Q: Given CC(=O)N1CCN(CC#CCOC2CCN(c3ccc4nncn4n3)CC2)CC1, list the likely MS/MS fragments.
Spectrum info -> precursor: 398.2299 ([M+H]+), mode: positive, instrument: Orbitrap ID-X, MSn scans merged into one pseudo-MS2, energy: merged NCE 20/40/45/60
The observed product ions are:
398.2298 999
356.2189 441
272.1507 353
218.1037 188
202.1086 280
177.1135 38
174.0775 65
148.0616 333
121.0508 57
99.0915 45
79.0290 36
66.0337 48
